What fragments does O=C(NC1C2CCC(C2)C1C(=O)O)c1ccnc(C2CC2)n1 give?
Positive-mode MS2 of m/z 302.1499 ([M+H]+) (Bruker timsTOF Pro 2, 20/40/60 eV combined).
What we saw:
strong (>30%): 121.0676 302.1505 [C16H20N3O3+]
medium (5-30%): 77.0388 [C6H5+] 91.0545 [C7H7+] 93.0338 [C6H5O+] 119.0608 [C7H7N2+] 190.0615 [C9H8N3O2+] 284.1400 [C16H18N3O2+]
